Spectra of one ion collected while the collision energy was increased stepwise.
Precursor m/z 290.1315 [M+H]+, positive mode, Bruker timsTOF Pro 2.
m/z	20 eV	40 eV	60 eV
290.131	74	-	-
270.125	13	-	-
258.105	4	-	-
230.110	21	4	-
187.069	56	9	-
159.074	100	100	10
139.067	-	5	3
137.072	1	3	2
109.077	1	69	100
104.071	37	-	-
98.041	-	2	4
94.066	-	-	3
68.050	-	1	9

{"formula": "C12H17F2N3O3", "name": "methyl (2S)-2-{2-[1-(difluoromethyl)-3,5-dimethyl-1H-pyrazol-4-yl]acetamido}propanoate", "smiles": "C(F)(F)n1nc(C)c(CC(=O)NC(C)C(=O)OC)c1C"}
